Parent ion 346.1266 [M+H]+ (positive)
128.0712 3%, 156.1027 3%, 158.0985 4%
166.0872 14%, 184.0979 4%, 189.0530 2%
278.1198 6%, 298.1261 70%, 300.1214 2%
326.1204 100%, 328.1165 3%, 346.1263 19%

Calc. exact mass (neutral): 345.1188. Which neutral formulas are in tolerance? C16H18F3NO4 (+1.5 ppm), C16H22Cl2FN3 (+5.3 ppm), C9H21F2N7OS2 (-6.9 ppm), C14H17F6NO2 (+8.6 ppm); 67 CHNOPSFCl formulas within 10 ppm. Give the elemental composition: C16H18F3NO4. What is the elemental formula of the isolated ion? C16H19F3NO4+. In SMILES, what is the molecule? O(c1ccccc1C(F)(F)F)C(C)C(=O)N1CCCC(C(=O)O)C1. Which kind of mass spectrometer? Bruker timsTOF Pro 2. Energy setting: 20 eV. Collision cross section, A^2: 170.0.
